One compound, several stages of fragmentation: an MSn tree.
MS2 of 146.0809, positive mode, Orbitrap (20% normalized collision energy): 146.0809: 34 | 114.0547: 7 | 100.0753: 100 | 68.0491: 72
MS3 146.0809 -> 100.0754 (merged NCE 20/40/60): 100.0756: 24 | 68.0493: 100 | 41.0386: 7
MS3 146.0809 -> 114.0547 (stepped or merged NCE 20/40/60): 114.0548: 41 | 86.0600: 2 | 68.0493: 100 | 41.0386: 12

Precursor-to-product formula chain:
C6H12NO3+ -(CH2O2)-> C5H10NO+
C6H12NO3+ -(CH4O)-> C5H8NO2+
- Which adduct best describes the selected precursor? [M+H]+
- Formula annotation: C6H11NO3
- SMILES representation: C(=O)(O)C1CC(OC)CN1
- Which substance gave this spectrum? (2s,4r)-4-methoxyproline
